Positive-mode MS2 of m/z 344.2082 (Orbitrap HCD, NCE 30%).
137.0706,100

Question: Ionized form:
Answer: [M+H]+
Question: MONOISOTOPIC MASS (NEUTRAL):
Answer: 343.2008
Question: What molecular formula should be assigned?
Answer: C18H25N5O2
Question: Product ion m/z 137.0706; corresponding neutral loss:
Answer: C11H17N3O
Question: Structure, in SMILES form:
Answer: CCc1nn(C)cc1C(=O)N1CCC2CCC21c1nnc(C(C)C)o1
